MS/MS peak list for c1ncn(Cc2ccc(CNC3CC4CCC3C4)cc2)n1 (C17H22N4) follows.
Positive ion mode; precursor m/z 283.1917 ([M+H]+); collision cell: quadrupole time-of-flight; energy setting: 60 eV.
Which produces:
strong (>30%): 91.054 118.065
medium (5-30%): 77.038 128.050 117.057 145.076 95.086 103.055
